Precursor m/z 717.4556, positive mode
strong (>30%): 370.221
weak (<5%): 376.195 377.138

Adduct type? [2M+Na]+. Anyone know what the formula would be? C18H29N5O2. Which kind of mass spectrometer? Bruker timsTOF Pro 2. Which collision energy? 40 eV. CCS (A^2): 260.2.
